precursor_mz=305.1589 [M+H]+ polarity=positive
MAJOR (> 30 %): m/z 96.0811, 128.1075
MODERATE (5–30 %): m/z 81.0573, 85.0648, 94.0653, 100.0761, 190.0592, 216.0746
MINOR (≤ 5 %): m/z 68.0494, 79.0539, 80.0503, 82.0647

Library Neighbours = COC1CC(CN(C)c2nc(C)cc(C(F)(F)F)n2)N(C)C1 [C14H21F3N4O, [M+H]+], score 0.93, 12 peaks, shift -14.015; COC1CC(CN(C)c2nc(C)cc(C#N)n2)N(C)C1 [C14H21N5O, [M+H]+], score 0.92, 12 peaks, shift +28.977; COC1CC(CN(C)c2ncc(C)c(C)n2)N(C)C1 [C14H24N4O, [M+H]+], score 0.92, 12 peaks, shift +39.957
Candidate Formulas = C13H19F3N4O (+1.7 ppm), C10H20F4N4O2 (-2.0 ppm), C15H20N4O3 (-6.3 ppm), C13H25ClN4S (+9.1 ppm); 23 CHNOPSFCl formulas within 10 ppm
Formula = C13H19F3N4O
Fragments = 216.0746 C9H9F3N3+, 190.0592 C7H7F3N3+, 128.1075 C7H14NO+, 96.0811 C6H10N+, 94.0653 C6H8N+
Name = N-{[(2S,4S)-4-methoxy-1-methylpyrrolidin-2-yl]methyl}-N-methyl-4-(trifluoromethyl)pyrimidin-2-amine
Smiles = COC1CC(CN(C)c2nccc(C(F)(F)F)n2)N(C)C1
Instrument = Bruker timsTOF Pro 2
Collision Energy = 40 eV
Ccs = 155.9
